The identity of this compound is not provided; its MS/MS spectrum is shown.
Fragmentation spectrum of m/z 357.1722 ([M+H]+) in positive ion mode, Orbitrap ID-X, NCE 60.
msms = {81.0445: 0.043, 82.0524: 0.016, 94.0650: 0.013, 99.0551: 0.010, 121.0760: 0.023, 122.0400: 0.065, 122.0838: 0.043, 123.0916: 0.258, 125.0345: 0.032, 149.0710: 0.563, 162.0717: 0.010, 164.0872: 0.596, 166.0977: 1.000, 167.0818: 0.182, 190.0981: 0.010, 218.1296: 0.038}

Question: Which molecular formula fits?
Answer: C19H21FN4O2
Question: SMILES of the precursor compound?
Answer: O=C(NC1CCCN(c2ccccc2F)C1=O)c1cnc2n1CCCC2
